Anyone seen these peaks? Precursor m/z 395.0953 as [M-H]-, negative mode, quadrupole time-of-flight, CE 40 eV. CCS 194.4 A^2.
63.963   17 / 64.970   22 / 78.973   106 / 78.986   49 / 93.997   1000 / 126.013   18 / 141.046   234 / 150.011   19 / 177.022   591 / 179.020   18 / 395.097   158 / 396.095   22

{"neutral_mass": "396.1023", "candidate_formulas": "C17H21ClN4O3S (+0.7 ppm), C15H26ClN2O4PS (-3.4 ppm), C23H18F2O2S (+7.6 ppm); 195 CHNOPSFCl formulas within 10 ppm", "formula": "C17H21ClN4O3S", "fragments": "177.022 C9H6ClN2-, 141.046 C9H5N2-, 93.997 CH4NO2S-", "smiles": "CS(=O)(=O)NCC1CCN(C(=O)c2ccn(-c3ccccc3Cl)n2)CC1"}
